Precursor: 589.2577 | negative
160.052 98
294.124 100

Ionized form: [2M-H]-. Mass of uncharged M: 295.1321. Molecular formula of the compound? C17H17N3O2. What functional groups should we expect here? methoxy; benzene ring; pyrimidine. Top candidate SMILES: COc1ccc(CCNc2nc3ccccc3c(=O)[nH]2)cc1. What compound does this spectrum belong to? 2-{[2-(4-methoxyphenyl)ethyl]amino}-3,4-dihydroquinazolin-4-one. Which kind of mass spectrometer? Bruker timsTOF Pro 2. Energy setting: 40 eV. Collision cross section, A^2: 241.0.
